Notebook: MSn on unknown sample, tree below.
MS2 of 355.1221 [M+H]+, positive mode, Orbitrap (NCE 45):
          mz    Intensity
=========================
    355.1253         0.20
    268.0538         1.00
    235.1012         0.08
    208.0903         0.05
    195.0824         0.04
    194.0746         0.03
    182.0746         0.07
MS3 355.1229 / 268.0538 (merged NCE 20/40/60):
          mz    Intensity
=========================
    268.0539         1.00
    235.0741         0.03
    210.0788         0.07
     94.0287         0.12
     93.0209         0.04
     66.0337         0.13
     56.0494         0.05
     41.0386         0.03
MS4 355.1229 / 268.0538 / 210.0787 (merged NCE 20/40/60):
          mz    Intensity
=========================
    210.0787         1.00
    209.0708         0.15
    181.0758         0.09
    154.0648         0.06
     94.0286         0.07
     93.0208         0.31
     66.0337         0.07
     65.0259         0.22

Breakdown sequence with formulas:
C18H19N4O2S+, minus C4H9NO gives C14H10N3OS+, minus CNS gives C13H10N2O+
Formula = C18H18N4O2S
Smiles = Cc1cc(-c2nc3ncccc3o2)ccc1NC(=S)NC(=O)C(C)C
